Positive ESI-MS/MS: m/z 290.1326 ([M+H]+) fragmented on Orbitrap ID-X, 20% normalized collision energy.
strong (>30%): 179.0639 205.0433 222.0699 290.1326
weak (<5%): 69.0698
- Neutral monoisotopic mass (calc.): 289.1249
- Ion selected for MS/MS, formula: C15H20N3OS+
- formula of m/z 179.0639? C9H11N2S+
- Assign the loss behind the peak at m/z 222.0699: C5H8
- What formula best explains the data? C15H19N3OS
- Proposed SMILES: Cc1cc(C(=O)NC2(C)CCC2)c(C)n1-c1nccs1
